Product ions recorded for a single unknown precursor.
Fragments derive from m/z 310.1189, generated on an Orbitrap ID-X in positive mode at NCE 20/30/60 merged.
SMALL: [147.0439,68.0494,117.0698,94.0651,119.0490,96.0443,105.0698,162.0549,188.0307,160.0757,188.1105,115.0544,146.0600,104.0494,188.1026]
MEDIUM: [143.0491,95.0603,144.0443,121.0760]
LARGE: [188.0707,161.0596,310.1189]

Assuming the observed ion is [M+H]+, M is 310.1189 - 1.0073 = 309.1116 Da.
19 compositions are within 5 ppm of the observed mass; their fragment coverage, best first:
C8H17FN7O3P +0.6 ppm, 99%
C17H15N3O3 +0.9 ppm, 99%
C14H16FN3O4 -2.8 ppm, 99%
C11H16N7O2P +4.3 ppm, 99%
C12H16ClN7O +3.7 ppm, 98%
Candidate C17H15N3O3 preferred (+0.9 ppm, RDBE 12); candidates such as C14H16FN3O4 achieve the same coverage only with more heteroatom kinds.
Which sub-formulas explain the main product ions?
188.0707 C11H10NO2+, loss of C6H6N2O
144.0443 C9H6NO+, loss of C8H10N2O2
143.0491 C10H7O+, loss of C7H9N3O2
121.0760 C7H9N2+, loss of C10H7NO3
95.0603 C5H7N2+, loss of C12H9NO3
Fragments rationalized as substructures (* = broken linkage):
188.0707 *C(C)N1C(=O)c2ccc(C)cc2C1=O
95.0603 *Nc1cccnc1
Structure: CC(C(=O)Nc1cccnc1)N1C(=O)c2ccc(C)cc2C1=O (C17H15N3O3).
